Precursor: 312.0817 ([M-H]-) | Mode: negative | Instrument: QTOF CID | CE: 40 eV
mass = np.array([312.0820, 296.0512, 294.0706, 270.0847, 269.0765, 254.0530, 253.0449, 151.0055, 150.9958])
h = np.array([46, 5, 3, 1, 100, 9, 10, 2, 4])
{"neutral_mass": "313.0885", "formula": "C16H15N3O2S", "precursor_ion": "C16H14N3O2S-", "groups": "amide, benzene ring, thiophene, pyrimidine", "smiles": "c12c(C(C)C)csc1nc(-c1cccc(C(N)=O)c1)[nH]c2=O"}
